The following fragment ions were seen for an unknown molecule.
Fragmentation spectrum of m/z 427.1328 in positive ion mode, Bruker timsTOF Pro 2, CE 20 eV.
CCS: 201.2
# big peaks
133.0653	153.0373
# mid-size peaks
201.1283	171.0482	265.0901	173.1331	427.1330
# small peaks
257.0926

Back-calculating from [M+H]+, 427.1328 - 1.0073 yields a neutral mass of 426.1255 Da.
At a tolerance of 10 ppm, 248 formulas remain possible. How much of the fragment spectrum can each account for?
C17H25F2O8P 0.0 ppm, 100%
C15H22N8O3S2 -0.2 ppm, 100%
C22H22N2O5S +1.4 ppm, 100%
The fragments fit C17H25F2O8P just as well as C22H22N2O5S, but the true formula is C22H22N2O5S (+1.4 ppm, RDBE 13).
Top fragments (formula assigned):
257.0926 C14H13N2O3+, loss of C8H10O2S
171.0482 C8H11O2S+, loss of C14H12N2O3
153.0373 C8H9OS+, loss of C14H14N2O4
Bond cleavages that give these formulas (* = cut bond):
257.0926 *C1(c2nc(-c3ccc4c(c3)OCO4)no2)CCCC1
171.0482 *S(=O)(=O)c1ccc(C)c(C)c1
The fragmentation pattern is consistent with Cc1ccc(S(=O)(=O)C2(c3nc(-c4ccc5c(c4)OCO5)no3)CCCC2)cc1C, formula C22H22N2O5S.
